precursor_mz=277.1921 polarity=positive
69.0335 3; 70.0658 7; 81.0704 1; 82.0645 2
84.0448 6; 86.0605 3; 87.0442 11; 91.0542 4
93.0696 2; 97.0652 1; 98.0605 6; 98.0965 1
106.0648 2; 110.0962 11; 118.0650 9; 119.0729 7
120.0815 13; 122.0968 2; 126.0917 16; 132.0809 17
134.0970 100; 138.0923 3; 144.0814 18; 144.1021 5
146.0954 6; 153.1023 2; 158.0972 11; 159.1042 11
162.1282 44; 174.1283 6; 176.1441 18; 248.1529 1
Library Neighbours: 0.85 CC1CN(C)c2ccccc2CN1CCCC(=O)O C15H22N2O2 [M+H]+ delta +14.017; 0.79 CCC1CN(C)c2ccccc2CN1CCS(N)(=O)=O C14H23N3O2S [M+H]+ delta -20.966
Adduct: [M+H]+
Neutral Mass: 276.1838
Formula: C16H24N2O2
Fragments: 176.1441 C12H18N+; 162.1282 C11H16N+; 144.0814 C10H10N+; 134.0970 C9H12N+; 132.0809 C9H10N+; 126.0917 C7H12NO+; 120.0815 C8H10N+; 110.0962 C7H12N+
Smiles: CCC1CN(C)c2ccccc2CN1CCCC(=O)O
Instrument: Bruker timsTOF Pro 2
Collision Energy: 40 eV
Ccs: 162.0
